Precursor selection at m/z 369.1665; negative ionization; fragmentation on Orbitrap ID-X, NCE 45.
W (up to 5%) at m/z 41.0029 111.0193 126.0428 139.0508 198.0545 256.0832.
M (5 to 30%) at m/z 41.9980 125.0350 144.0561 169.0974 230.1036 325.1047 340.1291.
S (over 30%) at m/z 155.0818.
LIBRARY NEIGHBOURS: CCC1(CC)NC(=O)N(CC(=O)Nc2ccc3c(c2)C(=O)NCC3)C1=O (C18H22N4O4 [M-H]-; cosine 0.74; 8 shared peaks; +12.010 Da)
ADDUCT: [M-H]-
NEUTRAL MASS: 370.1753
FORMULA: C18H22N6O3
FRAGMENTS: 230.1036 C11H12N5O-, 155.0818 C7H11N2O2-, 41.9980 CNO-
SMILES: CCC1(CC)NC(=O)N(CC(=O)NCc2ccnc(-n3ccnc3)c2)C1=O
